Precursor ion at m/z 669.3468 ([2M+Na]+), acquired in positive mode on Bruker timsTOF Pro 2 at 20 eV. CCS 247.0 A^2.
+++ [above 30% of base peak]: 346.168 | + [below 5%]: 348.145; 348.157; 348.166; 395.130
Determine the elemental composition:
C15H25N5OS
Elemental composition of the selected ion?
C30H50N10NaO2S2+
